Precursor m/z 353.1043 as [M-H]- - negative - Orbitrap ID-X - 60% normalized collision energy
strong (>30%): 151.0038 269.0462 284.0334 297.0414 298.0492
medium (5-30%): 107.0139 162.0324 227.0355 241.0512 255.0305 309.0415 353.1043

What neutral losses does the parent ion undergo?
C4H8 (butene) to 297.0414
What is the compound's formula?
C20H18O6
Q: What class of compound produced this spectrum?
Phenylpropanoids and polyketides / Isoflavonoids
What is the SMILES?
CC(C)=CCc1cc(-c2coc3cc(O)cc(O)c3c2=O)cc(O)c1O
What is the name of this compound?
Glycyrrhisoflavone
Which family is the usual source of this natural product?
Fabaceae
